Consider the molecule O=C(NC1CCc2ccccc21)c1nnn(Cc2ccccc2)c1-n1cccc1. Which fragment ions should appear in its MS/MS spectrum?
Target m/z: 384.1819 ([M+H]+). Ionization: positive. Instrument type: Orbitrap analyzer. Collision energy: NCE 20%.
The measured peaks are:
medium (5 to 30%): 149.0583, 195.0917, 212.1185, 223.0868, 251.0929 [C14H11N4O+]
tall (over 30%): 91.0541 [C7H7+], 117.0698 [C9H9+], 268.1194 [C14H14N5O+]
